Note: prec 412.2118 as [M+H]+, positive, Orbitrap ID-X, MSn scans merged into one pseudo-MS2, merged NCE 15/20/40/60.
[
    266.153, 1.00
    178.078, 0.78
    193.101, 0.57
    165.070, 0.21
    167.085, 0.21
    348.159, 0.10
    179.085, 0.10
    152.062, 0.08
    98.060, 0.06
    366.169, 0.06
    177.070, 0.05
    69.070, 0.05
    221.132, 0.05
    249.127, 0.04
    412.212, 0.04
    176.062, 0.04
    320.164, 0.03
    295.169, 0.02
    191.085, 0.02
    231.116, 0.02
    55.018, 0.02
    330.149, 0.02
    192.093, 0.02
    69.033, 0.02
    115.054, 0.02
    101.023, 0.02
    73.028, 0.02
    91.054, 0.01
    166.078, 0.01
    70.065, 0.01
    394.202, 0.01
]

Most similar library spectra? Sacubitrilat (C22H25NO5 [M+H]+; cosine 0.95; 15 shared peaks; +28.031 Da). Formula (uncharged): C24H29NO5. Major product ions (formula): 266.153 C18H20NO+; 193.101 C15H13+; 178.078 C14H10+. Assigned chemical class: Benzene and substituted derivatives / Biphenyls and derivatives. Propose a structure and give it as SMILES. CCOC(=O)C(C)CC(Cc1ccc(-c2ccccc2)cc1)NC(=O)CCC(=O)O. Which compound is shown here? Sacubitril.
